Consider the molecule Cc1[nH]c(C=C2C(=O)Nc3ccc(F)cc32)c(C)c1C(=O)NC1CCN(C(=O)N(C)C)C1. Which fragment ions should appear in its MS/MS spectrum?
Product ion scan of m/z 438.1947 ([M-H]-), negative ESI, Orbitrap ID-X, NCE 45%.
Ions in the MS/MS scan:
> 30 %:
255.0929
5–30 %:
280.0882 438.1929
≤ 5 %:
41.9983 393.1353
